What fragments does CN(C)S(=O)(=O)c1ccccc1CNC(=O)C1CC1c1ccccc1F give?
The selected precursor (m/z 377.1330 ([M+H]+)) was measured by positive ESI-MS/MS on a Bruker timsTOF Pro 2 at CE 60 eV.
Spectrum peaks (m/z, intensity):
**>30%** 115.055 [C9H7+]	135.061 [C9H8F+]	145.045 [C10H6F+]
**5-30%** 109.045 [C7H6F+]	125.039 [C10H5+]	133.045 [C9H6F+]	134.006 [C7H4NS+]	163.056 [C10H8FO+]
**<5%** 91.055 [C7H7+]	109.011 [C6H5S+]	162.048 [C10H7FO+]	173.051
CCS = 185.2
